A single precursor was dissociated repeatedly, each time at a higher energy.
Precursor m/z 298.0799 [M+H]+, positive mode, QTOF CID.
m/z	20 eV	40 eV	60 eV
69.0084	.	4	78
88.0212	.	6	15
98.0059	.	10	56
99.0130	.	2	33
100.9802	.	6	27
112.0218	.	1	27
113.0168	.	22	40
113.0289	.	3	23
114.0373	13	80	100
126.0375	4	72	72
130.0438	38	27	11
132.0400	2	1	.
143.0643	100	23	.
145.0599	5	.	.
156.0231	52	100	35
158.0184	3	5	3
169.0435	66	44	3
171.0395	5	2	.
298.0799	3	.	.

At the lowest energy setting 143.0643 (C6H11N2S+) is the base peak; at the highest, 114.0373 (C5H8NS+) is.
What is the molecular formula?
C11H15N5OS2
What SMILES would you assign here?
c1(NC(=O)NCC(C)c2nccs2)nnc(CC)s1
